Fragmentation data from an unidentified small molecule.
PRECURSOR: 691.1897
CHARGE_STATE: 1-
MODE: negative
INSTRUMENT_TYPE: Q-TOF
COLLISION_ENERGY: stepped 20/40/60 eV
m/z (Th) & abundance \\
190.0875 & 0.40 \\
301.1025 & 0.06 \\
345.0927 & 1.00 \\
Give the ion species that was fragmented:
[2M-H]-
Which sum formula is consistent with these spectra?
C17H18N2O4S
Which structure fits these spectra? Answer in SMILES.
Cc1nc(COc2cccc(C(=O)N3CCC(C(=O)O)C3)c2)cs1
